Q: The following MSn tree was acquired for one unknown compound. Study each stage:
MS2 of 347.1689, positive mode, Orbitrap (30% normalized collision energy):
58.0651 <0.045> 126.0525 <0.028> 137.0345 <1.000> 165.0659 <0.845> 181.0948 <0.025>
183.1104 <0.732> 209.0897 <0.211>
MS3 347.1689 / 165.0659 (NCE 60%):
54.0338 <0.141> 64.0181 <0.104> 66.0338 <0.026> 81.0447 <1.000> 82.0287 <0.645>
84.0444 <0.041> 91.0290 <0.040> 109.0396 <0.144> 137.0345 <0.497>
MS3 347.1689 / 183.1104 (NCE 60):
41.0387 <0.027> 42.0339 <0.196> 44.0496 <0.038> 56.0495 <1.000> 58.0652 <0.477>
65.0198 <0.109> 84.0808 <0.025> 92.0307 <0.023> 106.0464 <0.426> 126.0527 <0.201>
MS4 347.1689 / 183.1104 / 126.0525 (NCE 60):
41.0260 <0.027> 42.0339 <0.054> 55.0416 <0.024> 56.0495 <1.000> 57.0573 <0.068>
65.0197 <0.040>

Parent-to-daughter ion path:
C15H22F3N4O2+, minus C7H13F3N2 gives C8H9N2O2+
C15H22F3N4O2+, minus C8H8N2O2 gives C7H14F3N2+, minus C3H7N gives C4H7F3N+
Adduct: [M+H]+
Formula: C15H21F3N4O2
Smiles: CCOc1ncccc1NC(=O)N1CCN(CC(F)(F)F)C(C)C1
